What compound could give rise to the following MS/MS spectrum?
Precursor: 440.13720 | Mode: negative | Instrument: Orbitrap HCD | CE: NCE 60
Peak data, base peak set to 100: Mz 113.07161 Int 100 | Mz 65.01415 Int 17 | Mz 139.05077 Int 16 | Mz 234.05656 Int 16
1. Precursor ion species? [M-H]-
2. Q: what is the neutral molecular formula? C19H22F3N5O2S
3. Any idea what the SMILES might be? Cc1nc(NC(=O)N2CCCC2C(N)=O)sc1-c1ccnc(C(C)(C)C(F)(F)F)c1
4. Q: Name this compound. alpelisib
